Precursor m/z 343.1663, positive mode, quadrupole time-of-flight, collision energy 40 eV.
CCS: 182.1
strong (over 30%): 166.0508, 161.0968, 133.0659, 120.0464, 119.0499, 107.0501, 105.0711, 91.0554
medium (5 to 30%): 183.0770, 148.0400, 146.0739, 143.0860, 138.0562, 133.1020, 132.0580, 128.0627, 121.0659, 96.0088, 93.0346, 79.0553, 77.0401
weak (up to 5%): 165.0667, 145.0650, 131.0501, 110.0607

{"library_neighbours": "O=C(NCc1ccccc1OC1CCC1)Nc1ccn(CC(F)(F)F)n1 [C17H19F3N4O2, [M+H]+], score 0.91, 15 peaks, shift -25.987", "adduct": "[M+H]+", "neutral_mass": "342.1580", "formula": "C19H22N2O4", "smiles": "O=C(NCc1ccccc1OC1CCC1)c1ncoc1C1CCCO1"}
